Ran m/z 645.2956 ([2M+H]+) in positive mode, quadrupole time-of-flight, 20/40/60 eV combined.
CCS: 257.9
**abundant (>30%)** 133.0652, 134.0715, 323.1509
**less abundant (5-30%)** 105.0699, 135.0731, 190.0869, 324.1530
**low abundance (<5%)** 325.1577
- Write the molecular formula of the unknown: C18H18N4O2
- Top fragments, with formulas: 323.1509 C18H19N4O2+; 190.0869 C11H12NO2+; 134.0715 C7H8N3+; 133.0652 C9H9O+; 105.0699 C8H9+
- Which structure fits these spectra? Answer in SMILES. c1ccc(C)c(C(=O)NCC(=O)Nc2ccc3c[nH]nc3c2)c1C
